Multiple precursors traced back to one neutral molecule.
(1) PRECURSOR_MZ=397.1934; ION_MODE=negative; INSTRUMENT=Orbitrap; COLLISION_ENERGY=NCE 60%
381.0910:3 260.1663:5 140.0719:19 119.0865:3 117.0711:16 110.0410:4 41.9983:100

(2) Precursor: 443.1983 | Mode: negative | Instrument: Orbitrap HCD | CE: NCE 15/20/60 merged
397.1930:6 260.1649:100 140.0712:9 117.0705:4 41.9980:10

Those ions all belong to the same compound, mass 398.2007 from 397.1934 as [M-H]-, 398.2001 from 443.1983 as [M+HCOO]-.
Formula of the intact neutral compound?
C23H27FN2O3
Identify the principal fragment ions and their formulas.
from the [M-H]- precursor, 140.0719 C7H10NO2-; 119.0865 C9H11-; 117.0711 C9H9-; 110.0410 C6H5FN-; 41.9983 CNO-
Write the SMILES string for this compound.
Fc1ccc(NC(=O)OC2CCCC(NC(=O)C(CC)c3ccccc3)C2)cc1
